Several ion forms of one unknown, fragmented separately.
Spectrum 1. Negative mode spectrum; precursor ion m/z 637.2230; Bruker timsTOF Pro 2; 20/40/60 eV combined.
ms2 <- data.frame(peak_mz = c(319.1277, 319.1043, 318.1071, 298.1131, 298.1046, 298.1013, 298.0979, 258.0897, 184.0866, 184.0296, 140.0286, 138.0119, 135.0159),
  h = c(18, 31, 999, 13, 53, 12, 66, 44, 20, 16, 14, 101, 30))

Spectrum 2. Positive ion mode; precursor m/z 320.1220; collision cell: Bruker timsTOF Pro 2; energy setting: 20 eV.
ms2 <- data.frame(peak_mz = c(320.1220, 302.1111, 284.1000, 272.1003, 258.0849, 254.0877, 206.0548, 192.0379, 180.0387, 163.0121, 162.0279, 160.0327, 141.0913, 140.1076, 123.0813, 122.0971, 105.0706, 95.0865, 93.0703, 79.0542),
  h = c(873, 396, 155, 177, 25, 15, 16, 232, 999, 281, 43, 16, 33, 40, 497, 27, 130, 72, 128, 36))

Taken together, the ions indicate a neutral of 319.1151 from 637.2230 as [2M-H]-; 319.1147 from 320.1220 as [M+H]+.
Question: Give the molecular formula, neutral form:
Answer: C13H16F3N3O3
Question: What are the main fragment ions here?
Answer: from the [M+H]+ precursor, 302.1111 C13H15F3N3O2+; 272.1003 C12H13F3N3O+; 192.0379 C6H5F3N3O+; 180.0387 C5H5F3N3O+; 163.0121 C5H2F3N2O+
Question: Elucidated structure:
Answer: O=C(NC1CC(O)C12CCOCC2)c1nc[nH]c1C(F)(F)F
